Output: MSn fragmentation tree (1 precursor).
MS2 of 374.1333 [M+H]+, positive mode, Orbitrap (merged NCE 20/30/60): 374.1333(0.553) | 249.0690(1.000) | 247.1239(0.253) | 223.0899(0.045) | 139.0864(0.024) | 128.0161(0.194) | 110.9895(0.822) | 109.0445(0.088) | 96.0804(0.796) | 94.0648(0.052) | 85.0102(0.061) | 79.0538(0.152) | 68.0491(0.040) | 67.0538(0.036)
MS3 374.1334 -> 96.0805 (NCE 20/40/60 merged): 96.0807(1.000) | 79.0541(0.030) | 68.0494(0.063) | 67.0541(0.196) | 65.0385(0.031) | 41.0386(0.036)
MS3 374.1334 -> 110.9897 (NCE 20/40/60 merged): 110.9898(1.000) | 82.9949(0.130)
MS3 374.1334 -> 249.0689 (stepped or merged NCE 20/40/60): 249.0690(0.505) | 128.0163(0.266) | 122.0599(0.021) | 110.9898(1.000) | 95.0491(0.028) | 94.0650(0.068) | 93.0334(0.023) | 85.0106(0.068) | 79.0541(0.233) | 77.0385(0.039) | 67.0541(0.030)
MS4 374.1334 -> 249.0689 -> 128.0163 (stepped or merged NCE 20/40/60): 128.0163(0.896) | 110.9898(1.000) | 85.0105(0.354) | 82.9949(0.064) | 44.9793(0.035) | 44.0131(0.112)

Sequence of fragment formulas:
C19H21FN3O2S+ -(C13H11FN2O2S)-> C6H10N+
C19H21FN3O2S+ -(C14H18FN3O)-> C5H3OS+
C19H21FN3O2S+ -(C7H8FN)-> C12H13N2O2S+ -(C7H7NO)-> C5H6NOS+
- What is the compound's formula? C19H20FN3O2S
- Name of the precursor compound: N-[(3-FLUOROPHENYL)METHYL]-6-(THIOPHENE-2-AMIDO)-2-AZABICYCLO[2.2.1]HEPTANE-2-CARBOXAMIDE
- Write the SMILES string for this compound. O=C(NC1CC2CC1N(C(=O)NCc1cccc(F)c1)C2)c1cccs1
